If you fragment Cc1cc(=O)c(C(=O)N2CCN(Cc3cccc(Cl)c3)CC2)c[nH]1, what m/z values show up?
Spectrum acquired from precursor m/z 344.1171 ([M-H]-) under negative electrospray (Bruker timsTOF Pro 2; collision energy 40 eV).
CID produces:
107.037 344
108.045 258 C6H6NO-
121.053 365
135.033 143
151.051 114
159.056 37 C9H7N2O-
163.052 54
177.067 214 C9H9N2O2-
200.083 144 C11H10N3O-
218.094 183 C11H12N3O2-
275.060 144
344.117 999
Collision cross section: 276.6
